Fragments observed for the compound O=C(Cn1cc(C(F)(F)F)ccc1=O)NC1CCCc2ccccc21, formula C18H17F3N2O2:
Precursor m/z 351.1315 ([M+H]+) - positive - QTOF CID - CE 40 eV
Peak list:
STRONG [over 30%]: 131.0863
MEDIUM [5 to 30%]: 176.0277 176.0318 176.0360 204.0264
WEAK [up to 5%]: 91.0556 102.9934
Ion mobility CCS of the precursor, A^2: 250.8
